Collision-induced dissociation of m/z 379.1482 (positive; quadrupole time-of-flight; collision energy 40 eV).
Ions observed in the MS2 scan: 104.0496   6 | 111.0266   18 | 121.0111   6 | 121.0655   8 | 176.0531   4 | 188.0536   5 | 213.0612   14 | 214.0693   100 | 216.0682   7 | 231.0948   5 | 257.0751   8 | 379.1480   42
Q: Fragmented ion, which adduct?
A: [M+H]+
Q: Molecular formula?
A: C22H22N2O2S
Q: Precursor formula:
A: C22H23N2O2S+
Q: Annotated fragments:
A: 257.0751 C14H13N2OS+; 214.0693 C13H12NS+; 213.0612 C13H11NS+; 121.0655 C8H9O+; 104.0496 C7H6N+
Q: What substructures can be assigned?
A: amide, methoxy, benzene ring, thiazole
Q: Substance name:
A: 2-(3-methoxyphenyl)-N-(2-phenyl-4,5,6,7-tetrahydro-1,3-benzothiazol-7-yl)acetamide
Q: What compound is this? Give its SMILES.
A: COc1cccc(CC(=O)NC2CCCc3nc(-c4ccccc4)sc32)c1
